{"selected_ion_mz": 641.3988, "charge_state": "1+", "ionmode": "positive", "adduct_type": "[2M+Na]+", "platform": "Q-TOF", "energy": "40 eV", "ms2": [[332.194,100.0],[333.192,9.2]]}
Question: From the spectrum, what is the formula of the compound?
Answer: C16H27N3O3
Question: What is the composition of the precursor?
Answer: C32H54N6NaO6+
